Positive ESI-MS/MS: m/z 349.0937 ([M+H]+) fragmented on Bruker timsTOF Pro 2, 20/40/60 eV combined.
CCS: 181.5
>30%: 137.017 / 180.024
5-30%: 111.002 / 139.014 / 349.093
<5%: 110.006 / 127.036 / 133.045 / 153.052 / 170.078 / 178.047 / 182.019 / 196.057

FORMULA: C16H14F2N4OS
SMILES: O=C(NCc1cn2ccsc2n1)N1CCc2c(F)cc(F)cc2C1
